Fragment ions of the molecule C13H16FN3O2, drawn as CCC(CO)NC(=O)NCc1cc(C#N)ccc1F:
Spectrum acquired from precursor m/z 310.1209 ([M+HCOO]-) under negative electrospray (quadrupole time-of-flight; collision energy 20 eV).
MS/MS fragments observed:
m/z (Th)     rel_int
113.0716     13
201.1039     8
244.1093     100
